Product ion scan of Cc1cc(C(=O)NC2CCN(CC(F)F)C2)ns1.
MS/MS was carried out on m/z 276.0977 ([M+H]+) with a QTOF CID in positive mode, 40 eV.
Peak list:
134.0785/1.00 "C6H10F2N+"
126.0016/0.44 "C5H4NOS+"
92.0320/0.39 "C3H4F2N+"
98.0069/0.14
132.0630/0.13 "C6H8F2N+"
94.0472/0.12 "C3H6F2N+"
230.0563/0.08 "C9H10F2N3S+"
125.0176/0.04
114.0722/0.03 "C6H9FN+"
74.0415/0.02 "C3H5FN+"
83.0740/0.02 "C5H9N+"
